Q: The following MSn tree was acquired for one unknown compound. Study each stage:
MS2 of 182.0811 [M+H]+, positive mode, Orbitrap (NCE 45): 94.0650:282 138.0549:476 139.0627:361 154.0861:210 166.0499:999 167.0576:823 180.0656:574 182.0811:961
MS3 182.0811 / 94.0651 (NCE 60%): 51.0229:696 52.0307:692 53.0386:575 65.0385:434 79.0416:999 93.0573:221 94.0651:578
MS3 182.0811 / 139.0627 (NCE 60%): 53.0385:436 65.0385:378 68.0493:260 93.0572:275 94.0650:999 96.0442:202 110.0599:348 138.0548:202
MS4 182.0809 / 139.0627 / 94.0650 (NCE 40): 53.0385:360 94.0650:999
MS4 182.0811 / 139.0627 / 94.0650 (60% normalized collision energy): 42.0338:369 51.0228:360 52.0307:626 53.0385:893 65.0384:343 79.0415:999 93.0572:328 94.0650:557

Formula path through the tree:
C9H12NO3+, minus C3H4O3 gives C6H8N+
C9H12NO3+, minus C2H3O gives C7H9NO2+, minus CHO2 gives C6H8N+
C9H12NO3+, minus C2H3O gives C7H9NO2+, minus CHO2 gives C6H8N+
Formula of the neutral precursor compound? C9H11NO3
Tentative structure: CCc1cc(C(=O)O)cn(C)c1=O
